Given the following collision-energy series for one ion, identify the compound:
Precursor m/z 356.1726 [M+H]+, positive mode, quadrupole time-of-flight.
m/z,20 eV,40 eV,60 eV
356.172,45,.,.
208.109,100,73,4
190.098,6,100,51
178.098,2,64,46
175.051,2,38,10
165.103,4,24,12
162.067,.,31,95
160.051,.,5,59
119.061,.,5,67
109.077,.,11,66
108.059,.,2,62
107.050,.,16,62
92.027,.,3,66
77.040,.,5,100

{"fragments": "190.098 C10H12N3O+, 178.098 C9H12N3O+, 175.051 C9H7N2O2+, 165.103 C9H13N2O+, 162.067 C8H8N3O+, 160.051 C8H6N3O+, 119.061 C7H7N2+, 109.077 C6H9N2+", "formula": "C18H21N5O3", "name": "N-[(2S,3S)-2-(1-ethyl-1H-imidazol-2-yl)oxolan-3-yl]-3-(3-methoxyphenyl)-1,2,4-oxadiazol-5-amine", "smiles": "CCn1ccnc1C1OCCC1Nc1nc(-c2cccc(OC)c2)no1"}
